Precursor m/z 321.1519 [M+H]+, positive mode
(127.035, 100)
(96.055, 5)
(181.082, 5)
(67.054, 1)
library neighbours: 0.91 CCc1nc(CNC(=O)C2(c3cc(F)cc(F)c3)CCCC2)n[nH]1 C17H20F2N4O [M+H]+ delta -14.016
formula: C16H18F2N4O
precursor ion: C16H19F2N4O+
fragments: 181.082 C11H11F2+; 127.035 C7H5F2+; 96.055 C4H6N3+
smiles: CC(NC(=O)C1(c2ccc(F)cc2F)CCCC1)c1ncn[nH]1
instrument: Orbitrap ID-X
collision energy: NCE 60
